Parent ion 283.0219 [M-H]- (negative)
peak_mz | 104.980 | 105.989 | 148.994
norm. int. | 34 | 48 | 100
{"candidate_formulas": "C11H12N2O3S2 (+0.9 ppm), C13H11Cl2FN2 (+3.0 ppm), C12H5FN6S (+4.0 ppm), C14H3F3N4 (-6.4 ppm), C9H11F3N2OS2 (+9.5 ppm); 58 CHNOPSFCl formulas within 10 ppm", "formula": "C11H12N2O3S2", "fragments": "148.994 C7H3NOS-", "rdbe": "7", "name": "N-(1-methylcyclopropyl)-2-oxo-2,3-dihydro-1,3-benzothiazole-6-sulfonamide", "smiles": "CC1(NS(=O)(=O)c2ccc3[nH]c(=O)sc3c2)CC1", "instrument": "Bruker timsTOF Pro 2", "collision_energy": "60 eV", "ccs": "159.3"}
